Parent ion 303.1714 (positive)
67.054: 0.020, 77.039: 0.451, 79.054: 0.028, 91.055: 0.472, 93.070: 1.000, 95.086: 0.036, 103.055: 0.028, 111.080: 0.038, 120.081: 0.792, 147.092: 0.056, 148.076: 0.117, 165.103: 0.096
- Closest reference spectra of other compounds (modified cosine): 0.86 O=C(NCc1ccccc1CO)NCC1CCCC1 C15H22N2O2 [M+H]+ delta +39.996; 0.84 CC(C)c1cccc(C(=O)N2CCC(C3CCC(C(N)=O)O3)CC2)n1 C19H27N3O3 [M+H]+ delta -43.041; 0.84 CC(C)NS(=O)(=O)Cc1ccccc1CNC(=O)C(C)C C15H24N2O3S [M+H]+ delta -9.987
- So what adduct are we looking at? [M+H]+
- Formula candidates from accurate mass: C17H22N2O3 (+3.6 ppm), C15H24F2N2S (+4.3 ppm), C12H23ClN6O (+6.4 ppm), C22H22O (-9.7 ppm); 23 CHNOPSFCl formulas within 10 ppm
- Candidate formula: C17H22N2O3
- What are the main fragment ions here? 148.076 C9H10NO+; 120.081 C8H10N+; 93.070 C7H9+; 91.055 C7H7+; 77.039 C6H5+
- Substructures: carboxylic acid; amide; pyridine
- Which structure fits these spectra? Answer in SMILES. CC(C)c1cccc(C(=O)NC2CC3CC(C(=O)O)CC32)n1
- Library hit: rac-(1R,5R,6S)-6-[6-(propan-2-yl)pyridine-2-amido]bicyclo[3.2.0]heptane-3-carboxylic acid
- Which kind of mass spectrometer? Bruker timsTOF Pro 2
- Energy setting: 40 eV
- CCS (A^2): 179.5
